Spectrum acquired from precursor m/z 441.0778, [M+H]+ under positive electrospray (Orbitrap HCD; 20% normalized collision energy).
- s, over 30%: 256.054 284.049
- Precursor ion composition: C21H18ClN4O3S+
- Can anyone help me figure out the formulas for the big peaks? 284.049 C14H10N3O2S+, 256.054 C13H10N3OS+
- What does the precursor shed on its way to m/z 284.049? C7H8ClNO
- Determine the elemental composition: C21H17ClN4O3S
- How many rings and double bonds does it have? 15
- Structure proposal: COc1ccc(Cl)cc1NC(=O)Cn1nc(-c2ccccc2)c2sc(C)nc2c1=O
